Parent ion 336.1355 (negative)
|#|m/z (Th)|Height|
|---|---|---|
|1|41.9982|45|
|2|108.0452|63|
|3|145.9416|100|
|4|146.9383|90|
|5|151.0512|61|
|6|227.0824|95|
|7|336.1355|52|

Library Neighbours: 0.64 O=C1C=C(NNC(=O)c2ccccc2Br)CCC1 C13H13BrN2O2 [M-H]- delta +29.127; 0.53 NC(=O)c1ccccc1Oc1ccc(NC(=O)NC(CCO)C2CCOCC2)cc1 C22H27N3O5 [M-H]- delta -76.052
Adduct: [M-H]-
Formula: C19H19N3O3
Fragments: 227.0824 C13H11N2O2-; 151.0512 C7H7N2O2-; 108.0452 C6H6NO-
Smiles: Cc1ccc(-c2nc(CCNC(=O)c3ccc(=O)n(C)c3)co2)cc1
Instrument: Orbitrap ID-X
Collision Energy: 30% (normalized)
